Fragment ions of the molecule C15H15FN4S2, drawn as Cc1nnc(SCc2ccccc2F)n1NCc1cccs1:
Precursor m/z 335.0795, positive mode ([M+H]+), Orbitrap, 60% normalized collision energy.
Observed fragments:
44.979:32[CHS+] 68.049:144 84.003:40[C4H4S+] 85.010:216[C4H5S+] 96.044:118 109.045:999[C7H6F+] 112.021:323[C5H6NS+] 128.027:35[C4H6N3S+]
